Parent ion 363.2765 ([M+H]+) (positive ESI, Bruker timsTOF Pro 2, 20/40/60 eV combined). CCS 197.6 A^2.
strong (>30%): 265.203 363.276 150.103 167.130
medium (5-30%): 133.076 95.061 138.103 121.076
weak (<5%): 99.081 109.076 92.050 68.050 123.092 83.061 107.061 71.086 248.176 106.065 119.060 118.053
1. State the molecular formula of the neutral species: C20H34N4O2
2. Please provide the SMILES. Cn1cc(C2CN(C(=O)CC(C)(C)C)CC2NC(=O)CC(C)(C)C)cn1
